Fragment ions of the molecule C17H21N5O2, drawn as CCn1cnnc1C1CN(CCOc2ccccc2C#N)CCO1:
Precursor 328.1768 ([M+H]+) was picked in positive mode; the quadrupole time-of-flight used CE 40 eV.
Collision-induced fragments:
- Major: 146.061; 189.103; 217.098; 231.114
- Moderate: 85.053; 98.072; 112.077; 124.087; 126.067; 201.103; 203.118; 328.177
CCS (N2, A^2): 171.5
